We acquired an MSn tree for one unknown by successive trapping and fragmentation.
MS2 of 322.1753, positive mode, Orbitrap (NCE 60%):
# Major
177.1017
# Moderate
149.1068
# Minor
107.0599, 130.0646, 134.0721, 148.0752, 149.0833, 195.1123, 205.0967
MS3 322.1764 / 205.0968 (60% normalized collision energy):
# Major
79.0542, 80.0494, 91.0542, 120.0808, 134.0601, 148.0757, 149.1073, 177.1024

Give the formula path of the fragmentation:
C16H24N3O4+, minus C5H11NO2 gives C11H13N2O2+
Adduct	[M+H]+
Formula	C16H23N3O4
Smiles	C1CCCCc2cc(=O)n(CC(=O)NC(C(=O)O)C(C)C)nc21
